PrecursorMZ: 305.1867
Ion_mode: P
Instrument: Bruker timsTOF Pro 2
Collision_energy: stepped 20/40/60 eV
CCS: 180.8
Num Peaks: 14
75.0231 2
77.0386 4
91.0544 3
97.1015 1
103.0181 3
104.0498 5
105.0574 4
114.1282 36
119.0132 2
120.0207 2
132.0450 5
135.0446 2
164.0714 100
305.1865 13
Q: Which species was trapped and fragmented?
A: [M+H]+
Q: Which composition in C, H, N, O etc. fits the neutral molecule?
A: C17H24N2O3
Q: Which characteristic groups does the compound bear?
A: ester; amide; methoxy; aniline nitrogen; benzene ring; piperidine
Q: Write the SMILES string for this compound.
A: COC(=O)c1ccc(NCC(=O)N2CC(C)CC(C)C2)cc1
